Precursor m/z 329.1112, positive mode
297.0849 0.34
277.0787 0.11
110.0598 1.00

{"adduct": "[M+H]+", "candidate_formulas": "C15H15F3N2O3 (+1.4 ppm), C10H18F6N2OS (-1.5 ppm), C12H25ClN2O2S2 (-2.1 ppm), C9H16F3N6O2P (+4.5 ppm), C12H22ClFN2O3S (+4.7 ppm); 38 CHNOPSFCl formulas within 5 ppm", "formula": "C15H15F3N2O3", "fragments": "297.0849 C14H12F3N2O2+, 277.0787 C14H11F2N2O2+, 110.0598 C6H8NO+", "smiles": "COC(CNC(=O)Nc1ccccc1C(F)(F)F)c1ccco1", "instrument": "Orbitrap ID-X", "collision_energy": "NCE 20%"}
